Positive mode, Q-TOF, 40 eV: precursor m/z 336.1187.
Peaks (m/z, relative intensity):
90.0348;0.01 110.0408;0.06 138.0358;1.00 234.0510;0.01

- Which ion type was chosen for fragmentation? [M+H]+
- Formula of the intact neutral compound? C16H18FN3O2S
- Output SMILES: Cc1cnc(NC(=O)c2ccc(NC(=O)CC(C)C)c(F)c2)s1
